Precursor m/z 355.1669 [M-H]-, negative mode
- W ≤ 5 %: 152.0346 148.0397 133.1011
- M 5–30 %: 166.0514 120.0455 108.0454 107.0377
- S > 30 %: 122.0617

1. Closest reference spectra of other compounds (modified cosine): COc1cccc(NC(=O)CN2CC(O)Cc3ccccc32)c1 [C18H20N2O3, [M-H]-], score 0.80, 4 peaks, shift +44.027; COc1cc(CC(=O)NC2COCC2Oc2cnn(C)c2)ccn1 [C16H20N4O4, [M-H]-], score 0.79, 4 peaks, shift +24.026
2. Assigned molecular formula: C20H24N2O4
3. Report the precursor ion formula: C20H23N2O4-
4. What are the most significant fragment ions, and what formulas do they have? 166.0514 C8H8NO3-, 122.0617 C7H8NO-, 107.0377 C6H5NO-
5. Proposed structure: Cc1cc(C)c(CCNC(=O)COC(=O)c2ccc(C)[nH]c2=O)c(C)c1
6. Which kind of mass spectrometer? Bruker timsTOF Pro 2
7. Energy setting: 40 eV
8. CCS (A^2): 178.8
